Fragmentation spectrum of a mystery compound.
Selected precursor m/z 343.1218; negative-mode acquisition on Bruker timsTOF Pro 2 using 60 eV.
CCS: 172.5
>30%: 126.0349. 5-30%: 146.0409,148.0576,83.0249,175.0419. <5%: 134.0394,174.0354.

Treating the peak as [M-H]- leaves a neutral of 343.1218 + 1.0073 = 344.1291 Da.
71 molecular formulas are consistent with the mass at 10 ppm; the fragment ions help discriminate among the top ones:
C17H17FN4O3 +1.8 ppm, 100%
C17H20N4O2S -4.7 ppm, 100%
C15H14F2N8 -5.4 ppm, 100%
C17H17FN4O3 and C15H14F2N8 tie on the fragments. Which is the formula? C17H17FN4O3 (+1.8 ppm, RDBE 11).
Fragment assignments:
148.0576 C9H7FN-, loss of C8H9N3O3
146.0409 C9H5FN-, loss of C8H11N3O3
126.0349 C9H4N-, loss of C8H12FN3O3
83.0249 C3H3N2O-, loss of C14H13FN2O2
Matched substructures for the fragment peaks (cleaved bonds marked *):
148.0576 *Cc1c[nH]c2ccc(F)cc12
146.0409 *Cc1c[nH]c2ccc(F)cc12
126.0349 *Cc1c[nH]c2ccc(*)cc12
83.0249 *c1nnc(C)o1
Formula C17H17FN4O3 - structure C1CN(C(=O)Cc2c[nH]c3ccc(F)cc23)CC(c2nnc(C)o2)O1.
Isomeric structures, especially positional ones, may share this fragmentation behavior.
